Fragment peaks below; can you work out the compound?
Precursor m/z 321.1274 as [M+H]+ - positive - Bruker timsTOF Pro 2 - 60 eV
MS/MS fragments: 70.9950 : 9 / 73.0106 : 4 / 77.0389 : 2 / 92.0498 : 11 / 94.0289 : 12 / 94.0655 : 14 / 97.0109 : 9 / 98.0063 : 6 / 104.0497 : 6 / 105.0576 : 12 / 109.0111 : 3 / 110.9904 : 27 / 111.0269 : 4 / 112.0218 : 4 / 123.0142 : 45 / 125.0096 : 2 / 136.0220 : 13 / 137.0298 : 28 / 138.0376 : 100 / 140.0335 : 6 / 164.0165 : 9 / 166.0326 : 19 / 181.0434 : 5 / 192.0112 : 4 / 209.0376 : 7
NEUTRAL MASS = 320.1195
PRECURSOR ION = C16H21N2O3S+
FRAGMENTS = 166.0326 C8H8NOS+, 138.0376 C7H8NS+, 137.0298 C7H7NS+, 123.0142 C6H5NS+, 110.9904 C5H3OS+
FORMULA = C16H20N2O3S
GROUPS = amide; furan; thiazole
SMILES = CCC1(NC(=O)c2nc(-c3ccco3)sc2C)CCOCC1
